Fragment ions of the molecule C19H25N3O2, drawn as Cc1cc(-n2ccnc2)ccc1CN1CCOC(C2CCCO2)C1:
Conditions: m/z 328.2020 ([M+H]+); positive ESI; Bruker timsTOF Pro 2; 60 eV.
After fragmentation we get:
medium (5 to 30%): [104.0621 [C8H8+], 130.0651 [C9H8N+], 157.0759 [C10H9N2+]]
large (over 30%): [117.0698 [C9H9+], 144.0805 [C10H10N+], 156.0684 [C10H8N2+], 171.0923 [C11H11N2+], 172.0996 [C11H12N2+]]
CCS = 192.2
